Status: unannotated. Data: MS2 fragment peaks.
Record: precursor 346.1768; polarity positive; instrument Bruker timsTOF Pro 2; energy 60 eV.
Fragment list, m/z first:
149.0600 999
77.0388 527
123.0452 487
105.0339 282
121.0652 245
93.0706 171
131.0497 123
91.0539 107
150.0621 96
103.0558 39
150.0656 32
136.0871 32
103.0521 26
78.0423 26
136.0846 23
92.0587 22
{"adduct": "[M+H]+", "neutral_mass": "345.1689", "formula": "C18H23N3O4", "rdbe": "9", "groups": "secondary amine, benzene ring", "smiles": "Cc1noc(C(NCc2ccc3c(c2)OCCO3)C2CCOCC2)n1"}
